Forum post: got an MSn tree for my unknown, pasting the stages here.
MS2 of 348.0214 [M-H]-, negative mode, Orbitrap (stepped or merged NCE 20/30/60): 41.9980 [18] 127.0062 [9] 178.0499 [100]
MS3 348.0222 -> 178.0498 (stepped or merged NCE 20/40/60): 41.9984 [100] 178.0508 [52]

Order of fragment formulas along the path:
C15H11ClN3O3S- -(C6H3ClN2S)-> C9H8NO3-
FORMULA: C15H12ClN3O3S
SMILES: O=C(NC(=S)Nc1ccc(Cl)cn1)c1ccc2c(c1)OCCO2
